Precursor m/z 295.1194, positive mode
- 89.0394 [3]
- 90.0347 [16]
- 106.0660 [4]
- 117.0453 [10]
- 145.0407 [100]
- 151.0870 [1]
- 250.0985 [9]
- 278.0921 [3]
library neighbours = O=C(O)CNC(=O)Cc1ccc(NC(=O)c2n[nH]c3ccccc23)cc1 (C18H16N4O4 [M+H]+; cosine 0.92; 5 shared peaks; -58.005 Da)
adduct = [M+H]+
formula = C16H14N4O2
smiles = NC(=O)Cc1ccc(NC(=O)c2n[nH]c3ccccc23)cc1
instrument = Bruker timsTOF Pro 2
collision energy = stepped 20/40/60 eV
ccs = 163.7
